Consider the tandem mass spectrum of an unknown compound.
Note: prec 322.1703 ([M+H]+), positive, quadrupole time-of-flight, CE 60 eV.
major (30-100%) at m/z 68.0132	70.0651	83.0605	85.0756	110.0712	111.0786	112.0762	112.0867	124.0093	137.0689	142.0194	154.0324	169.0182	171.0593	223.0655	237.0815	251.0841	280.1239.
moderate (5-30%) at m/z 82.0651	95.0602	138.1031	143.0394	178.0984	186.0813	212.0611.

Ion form [M+H]+; neutral M computed as 322.1703 - 1.0073 = 321.1630.
Searched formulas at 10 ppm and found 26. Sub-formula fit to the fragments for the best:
C15H23N5OS +2.2 ppm, 100%
C10H18F3N9 -2.2 ppm, 87%
C12H21F2N5O3 +5.5 ppm, 95%
C17H24ClN3O +7.0 ppm, 86%
C15H20FN5O2 +9.1 ppm, 89%
Record: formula C15H23N5OS; mass accuracy +2.2 ppm; RDBE 7; chosen by fragment support.
Key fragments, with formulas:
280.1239 C12H18N5OS+, loss of propene (C3H6)
251.0841 C10H13N5OS+, loss of C5H11
237.0815 C10H13N4OS+, loss of C5H11N
223.0655 C9H11N4OS+, loss of C6H13N
85.0756 C4H9N2+, loss of C11H15N3OS
83.0605 C4H7N2+, loss of C11H17N3OS
70.0651 C4H8N+, loss of C11H16N4OS
Structure: CCCc1cc(=O)n2nc(N3CCN(C(C)C)CC3)sc2n1 (C15H23N5OS).
